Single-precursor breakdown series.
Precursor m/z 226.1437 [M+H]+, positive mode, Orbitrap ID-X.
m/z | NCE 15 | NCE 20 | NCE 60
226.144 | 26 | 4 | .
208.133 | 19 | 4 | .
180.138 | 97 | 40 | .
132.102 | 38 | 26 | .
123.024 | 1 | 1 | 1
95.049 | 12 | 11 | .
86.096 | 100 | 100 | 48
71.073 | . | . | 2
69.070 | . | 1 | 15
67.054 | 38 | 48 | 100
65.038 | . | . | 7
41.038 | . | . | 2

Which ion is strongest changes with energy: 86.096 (C5H12N+) at the low end, 67.054 (C5H7+) at the high end.
1. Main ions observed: 208.133 C12H18NO2+, 180.138 C11H18NO+, 132.102 C6H14NO2+, 95.049 C6H7O+, 86.096 C5H12N+, 69.070 C5H9+, 67.054 C5H7+
2. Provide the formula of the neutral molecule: C12H19NO3
3. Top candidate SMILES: CC(C)(C)C(NC(=O)C1CC=CC1)C(=O)O
